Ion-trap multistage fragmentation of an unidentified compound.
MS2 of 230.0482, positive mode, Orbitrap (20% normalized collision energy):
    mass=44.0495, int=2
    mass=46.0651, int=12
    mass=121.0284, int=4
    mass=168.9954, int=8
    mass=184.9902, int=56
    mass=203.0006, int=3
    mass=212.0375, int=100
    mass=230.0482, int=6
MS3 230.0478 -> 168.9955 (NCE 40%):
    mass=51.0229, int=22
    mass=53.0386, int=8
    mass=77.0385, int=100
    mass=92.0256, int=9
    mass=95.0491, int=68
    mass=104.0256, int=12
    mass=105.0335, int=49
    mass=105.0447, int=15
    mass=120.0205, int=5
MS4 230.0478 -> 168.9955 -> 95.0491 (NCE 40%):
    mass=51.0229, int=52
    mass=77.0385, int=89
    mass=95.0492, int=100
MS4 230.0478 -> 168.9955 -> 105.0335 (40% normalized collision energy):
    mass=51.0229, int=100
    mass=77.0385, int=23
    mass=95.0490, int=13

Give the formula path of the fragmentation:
C9H12NO4S+ -(C2H7NO)-> C7H5O3S+ -(O2S)-> C7H5O+
Adduct: [M+H]+
Formula: C9H11NO4S
Smiles: O=S(=O)(c1ccccc1C(=O)O)N(C)C
Name: 2-(dimethylsulfamoyl)benzoic acid
